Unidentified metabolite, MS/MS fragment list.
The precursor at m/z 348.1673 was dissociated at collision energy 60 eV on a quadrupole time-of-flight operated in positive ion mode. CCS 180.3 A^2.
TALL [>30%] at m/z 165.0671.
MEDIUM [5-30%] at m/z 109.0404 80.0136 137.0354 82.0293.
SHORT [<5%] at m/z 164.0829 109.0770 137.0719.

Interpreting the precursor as [M+H]+ gives M = 348.1673 - 1.0073, i.e. 347.1600 Da.
For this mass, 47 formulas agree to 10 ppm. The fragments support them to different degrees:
C13H22FN5O5 -1.4 ppm, 100%
C16H21N5O4 +1.9 ppm, 100%
C14H26N3O5P -2.8 ppm, 100%
C11H22ClN9O2 +4.4 ppm, 100%
C10H22N9O3P +4.9 ppm, 100%
Parsimony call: C16H21N5O4 (+1.9 ppm, RDBE 9) beats C13H22FN5O5, which covers the fragments equally but needs more heteroatom kinds.
Interpretation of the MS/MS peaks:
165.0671 C8H9N2O2+, loss of C8H13N3O2
164.0829 C8H10N3O+, loss of C8H12N2O3
137.0354 C6H5N2O2+, loss of C10H17N3O2
109.0404 C5H5N2O+, loss of C11H17N3O3
82.0293 C4H4NO+, loss of C12H18N4O3
80.0136 C4H2NO+, loss of C12H20N4O3
So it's Cc1c(C(=O)NC2COCC2Oc2cnn(C)c2)nn2c1OCCC2, which fits C16H21N5O4.
Stereo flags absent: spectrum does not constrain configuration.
